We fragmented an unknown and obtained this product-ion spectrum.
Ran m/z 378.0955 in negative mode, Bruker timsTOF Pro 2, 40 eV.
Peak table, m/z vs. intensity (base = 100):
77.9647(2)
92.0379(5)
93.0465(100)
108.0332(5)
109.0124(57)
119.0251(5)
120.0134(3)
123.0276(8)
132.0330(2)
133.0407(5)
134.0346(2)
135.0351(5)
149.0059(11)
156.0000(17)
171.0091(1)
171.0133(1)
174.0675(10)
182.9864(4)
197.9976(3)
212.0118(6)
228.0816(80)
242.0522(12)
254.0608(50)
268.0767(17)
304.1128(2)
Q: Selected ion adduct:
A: [M-H]-
Q: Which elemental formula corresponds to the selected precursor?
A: C17H20N3O3S2-
Q: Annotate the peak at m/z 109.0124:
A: C6H5S-
Q: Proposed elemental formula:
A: C17H21N3O3S2
Q: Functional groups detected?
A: amide, sulfonamide, thioether, benzene ring, pyridine
Q: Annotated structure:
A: CC(C)(C)NS(=O)(=O)c1ccc(NC(=O)CSc2ccccc2)nc1
